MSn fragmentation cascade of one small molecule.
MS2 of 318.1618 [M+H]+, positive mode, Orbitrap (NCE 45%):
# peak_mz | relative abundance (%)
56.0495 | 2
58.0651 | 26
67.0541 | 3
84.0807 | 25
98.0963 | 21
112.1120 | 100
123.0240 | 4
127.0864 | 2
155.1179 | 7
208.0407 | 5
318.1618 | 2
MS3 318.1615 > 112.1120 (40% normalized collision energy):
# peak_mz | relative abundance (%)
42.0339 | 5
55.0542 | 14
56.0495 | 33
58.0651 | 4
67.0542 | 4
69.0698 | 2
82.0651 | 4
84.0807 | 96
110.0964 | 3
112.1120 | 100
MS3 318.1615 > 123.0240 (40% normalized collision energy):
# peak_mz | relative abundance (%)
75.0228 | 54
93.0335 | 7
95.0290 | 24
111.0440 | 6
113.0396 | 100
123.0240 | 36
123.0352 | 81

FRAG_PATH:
C17H21FN3O2+ -(C10H7FN2O2)-> C7H14N+
formula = C17H20FN3O2
smiles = CCN1CCCC1CNC(=O)c1cc(-c2ccccc2F)on1
